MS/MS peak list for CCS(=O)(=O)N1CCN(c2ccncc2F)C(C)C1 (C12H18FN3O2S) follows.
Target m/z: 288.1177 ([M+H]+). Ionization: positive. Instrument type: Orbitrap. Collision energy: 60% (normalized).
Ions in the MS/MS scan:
质荷比	相对强度	归属
97.032	0.25
113.051	0.14	C5H6FN2+
125.050	1.00	C6H6FN2+
126.058	0.43
127.066	0.16	C6H8FN2+
133.076	0.15	C8H9N2+
139.066	0.31	C7H8FN2+
153.082	0.15	C8H10FN2+
